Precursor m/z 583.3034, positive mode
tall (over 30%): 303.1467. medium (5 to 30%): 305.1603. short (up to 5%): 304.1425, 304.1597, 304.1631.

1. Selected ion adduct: [2M+Na]+
2. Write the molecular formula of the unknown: C18H20N2O
3. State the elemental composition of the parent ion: C36H40N4NaO2+
4. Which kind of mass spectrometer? Bruker timsTOF Pro 2
5. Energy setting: 20 eV
6. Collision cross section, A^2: 234.4
